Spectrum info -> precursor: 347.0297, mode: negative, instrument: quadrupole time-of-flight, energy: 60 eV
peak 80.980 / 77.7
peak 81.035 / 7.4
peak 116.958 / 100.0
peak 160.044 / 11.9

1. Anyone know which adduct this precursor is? [M-H]-
2. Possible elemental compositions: C13H17ClN2O3S2 (+0.2 ppm), C16H13ClF4S (+2.1 ppm), C13H7F2N6O2P (+9.7 ppm); 137 CHNOPSFCl formulas within 10 ppm
3. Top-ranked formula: C13H17ClN2O3S2
4. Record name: 5-chloro-N-[1,1-dioxo-4-(pyrrolidin-1-yl)-1lambda6-thiolan-3-yl]thiophene-2-carboxamide
5. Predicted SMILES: O=C(NC1CS(=O)(=O)CC1N1CCCC1)c1ccc(Cl)s1
